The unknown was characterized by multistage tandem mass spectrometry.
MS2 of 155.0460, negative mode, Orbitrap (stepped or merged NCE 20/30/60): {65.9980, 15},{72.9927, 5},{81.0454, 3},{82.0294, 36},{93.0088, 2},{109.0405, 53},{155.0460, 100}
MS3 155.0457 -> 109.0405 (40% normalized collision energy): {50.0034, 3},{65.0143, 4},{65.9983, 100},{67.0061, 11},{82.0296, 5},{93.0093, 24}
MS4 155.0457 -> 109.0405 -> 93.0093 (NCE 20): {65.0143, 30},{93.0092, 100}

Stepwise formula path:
C6H7N2O3- -(CH2O2)-> C5H5N2O- -(CH4)-> C4HN2O-
Ion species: [M-H]-
State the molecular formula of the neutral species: C6H8N2O3
Elucidated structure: Cn1cc(C(O)C(=O)O)cn1
